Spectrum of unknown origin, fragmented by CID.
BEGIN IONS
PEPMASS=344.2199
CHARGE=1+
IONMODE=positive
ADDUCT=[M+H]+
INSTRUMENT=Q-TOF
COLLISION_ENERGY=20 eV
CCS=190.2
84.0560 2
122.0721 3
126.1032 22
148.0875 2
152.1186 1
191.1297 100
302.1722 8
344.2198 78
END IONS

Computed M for [M+H]+: 344.2199 - 1.0073 = 343.2126
Accurate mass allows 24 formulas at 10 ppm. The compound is C17H25N7O (+1.6 ppm, 9 rings plus double bonds).
Explaining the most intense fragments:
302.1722 C14H20N7O+, loss of propene (C3H6)
191.1297 C10H15N4+, loss of C7H11N3O
126.1032 C6H12N3+, loss of C11H14N4O
Parts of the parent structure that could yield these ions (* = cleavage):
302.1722 *n1nccc1NC(=O)C(C)N1CCN(c2cnccn2)CC1
191.1297 *C(C)N1CCN(c2cnccn2)CC1
126.1032 *Nc1ccnn1C(C)C
Compound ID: N-[1-(propan-2-yl)-1H-pyrazol-5-yl]-2-[4-(pyrazin-2-yl)piperazin-1-yl]propanamide; molecular formula C17H25N7O; SMILES CC(C(=O)Nc1ccnn1C(C)C)N1CCN(c2cnccn2)CC1
